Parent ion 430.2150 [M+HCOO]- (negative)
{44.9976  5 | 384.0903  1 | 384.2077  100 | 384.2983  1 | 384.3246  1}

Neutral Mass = 385.2166
Candidate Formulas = C16H36ClN3O3S (+0.5 ppm), C22H28FN3O2 (+0.6 ppm), C17H28F5N3O (+4.0 ppm), C14H27N9O4 (-4.7 ppm), C17H37ClNO4P (+5.0 ppm); 26 CHNOPSFCl formulas within 5 ppm
Formula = C22H28FN3O2
Fragments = 384.2077 C22H27FN3O2-
Class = Organoheterocyclic compounds > Indoles and derivatives > Indoles
Smiles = O=C(NC1CCCCCC1)C1CC(=O)N(CCc2c[nH]c3ccc(F)cc23)C1
Instrument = Orbitrap ID-X
Collision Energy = NCE 15
